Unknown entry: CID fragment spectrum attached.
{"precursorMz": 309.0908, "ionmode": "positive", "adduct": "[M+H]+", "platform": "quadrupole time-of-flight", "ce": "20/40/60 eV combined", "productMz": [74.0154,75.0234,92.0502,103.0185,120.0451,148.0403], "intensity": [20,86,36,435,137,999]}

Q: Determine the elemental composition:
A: C14H16N2O4S
Q: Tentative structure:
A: CCOC(=O)C1CSCN1C(=O)c1ccc(C(N)=O)cc1
Q: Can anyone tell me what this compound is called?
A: ethyl 3-(4-carbamoylbenzoyl)-1,3-thiazolidine-4-carboxylate
